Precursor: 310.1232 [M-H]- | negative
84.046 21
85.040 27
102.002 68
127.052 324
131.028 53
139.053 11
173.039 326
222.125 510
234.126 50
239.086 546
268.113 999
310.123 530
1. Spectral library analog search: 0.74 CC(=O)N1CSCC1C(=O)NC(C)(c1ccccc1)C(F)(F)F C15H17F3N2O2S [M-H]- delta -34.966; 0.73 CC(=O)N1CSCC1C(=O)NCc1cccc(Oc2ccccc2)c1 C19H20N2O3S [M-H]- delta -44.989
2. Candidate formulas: C14H21N3O3S (+0.4 ppm), C11H19F2N3O5 (+3.9 ppm), C13H26ClNO3S (-5.5 ppm); 34 CHNOPSFCl formulas within 10 ppm
3. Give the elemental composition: C14H21N3O3S
4. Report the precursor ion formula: C14H20N3O3S-
5. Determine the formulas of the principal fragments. 268.113 C12H18N3O2S-; 239.086 C11H15N2O2S-; 222.125 C11H16N3O2-; 173.039 C6H9N2O2S-; 127.052 C5H7N2O2-
6. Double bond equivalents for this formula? 6
7. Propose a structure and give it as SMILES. C1SCC(C(=O)NC(C)(C)c2c(C)noc2C)N1C(C)=O
8. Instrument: Bruker timsTOF Pro 2
9. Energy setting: 20 eV
10. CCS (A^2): 169.3
